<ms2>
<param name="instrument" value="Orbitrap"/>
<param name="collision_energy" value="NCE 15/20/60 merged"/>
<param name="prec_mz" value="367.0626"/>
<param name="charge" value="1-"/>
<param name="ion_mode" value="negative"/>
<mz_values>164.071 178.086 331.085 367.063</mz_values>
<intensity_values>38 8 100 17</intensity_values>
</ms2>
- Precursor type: [M+Cl]-
- Deduce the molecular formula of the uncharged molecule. C17H17ClN2O3
- Key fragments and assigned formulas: 331.085 C17H16ClN2O3-
- Annotated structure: O=C(CN1C(=O)C2C3CCC(C3)C2C1=O)Nc1cccc(Cl)c1
